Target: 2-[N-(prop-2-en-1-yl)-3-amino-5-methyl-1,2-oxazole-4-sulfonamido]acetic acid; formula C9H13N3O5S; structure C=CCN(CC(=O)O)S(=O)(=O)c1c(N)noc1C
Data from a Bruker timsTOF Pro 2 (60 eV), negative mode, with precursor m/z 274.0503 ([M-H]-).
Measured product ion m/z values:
+++, >30%	97.0408 [C4H5N2O-]
++, 5-30%	63.9621 [O2S-], 64.9700 [HO2S-], 65.9982 [C3NO-], 96.0334 [C4H4N2O-], 111.0196
+, <5%	142.9892
Collision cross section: 219.9
